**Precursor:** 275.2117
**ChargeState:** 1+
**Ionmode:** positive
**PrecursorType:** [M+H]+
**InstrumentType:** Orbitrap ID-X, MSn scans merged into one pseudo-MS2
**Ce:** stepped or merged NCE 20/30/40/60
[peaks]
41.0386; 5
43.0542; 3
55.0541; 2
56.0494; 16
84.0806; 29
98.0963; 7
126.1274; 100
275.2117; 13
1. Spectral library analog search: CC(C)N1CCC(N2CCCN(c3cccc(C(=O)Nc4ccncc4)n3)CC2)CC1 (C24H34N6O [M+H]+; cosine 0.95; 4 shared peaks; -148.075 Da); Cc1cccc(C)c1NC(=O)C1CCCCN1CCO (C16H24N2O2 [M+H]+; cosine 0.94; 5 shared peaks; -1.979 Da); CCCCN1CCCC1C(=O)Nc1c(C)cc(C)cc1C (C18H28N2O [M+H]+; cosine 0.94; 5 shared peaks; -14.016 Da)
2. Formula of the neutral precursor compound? C17H26N2O
3. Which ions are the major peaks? 126.1274 C8H16N+; 98.0963 C6H12N+; 84.0806 C5H10N+; 56.0494 C3H6N+; 41.0386 C3H5+
4. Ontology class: Amino acids, peptides, and analogues
5. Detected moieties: amide, tertiary amine, benzene ring, piperidine
6. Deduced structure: CCCN1CCCCC1C(=O)Nc1c(C)cccc1C
7. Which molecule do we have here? Ropivacaine
